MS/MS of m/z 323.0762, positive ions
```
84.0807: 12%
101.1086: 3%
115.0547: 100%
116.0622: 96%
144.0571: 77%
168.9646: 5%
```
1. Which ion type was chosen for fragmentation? [M+H]+
2. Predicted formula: C15H19BrN2O
3. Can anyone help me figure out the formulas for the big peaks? 168.9646 C7H6Br+; 144.0571 C10H8O+; 116.0622 C9H8+; 115.0547 C9H7+; 101.1086 C5H13N2+; 84.0807 C5H10N+
4. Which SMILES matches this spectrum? NCC1CCN(C(=O)C2CC2c2ccc(Br)cc2)C1
5. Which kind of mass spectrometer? Bruker timsTOF Pro 2
6. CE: 60 eV
7. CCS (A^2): 176.8
